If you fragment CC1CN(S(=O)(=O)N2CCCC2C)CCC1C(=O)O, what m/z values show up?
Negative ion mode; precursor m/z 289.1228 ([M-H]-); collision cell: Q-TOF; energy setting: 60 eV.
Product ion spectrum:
63.962 100 O2S-
64.971 52 HO2S-
91.980 6 CH2NO2S-
94.992 20 H3N2O2S-
148.043 6 C5H10NO2S-
CCS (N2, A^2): 167.3
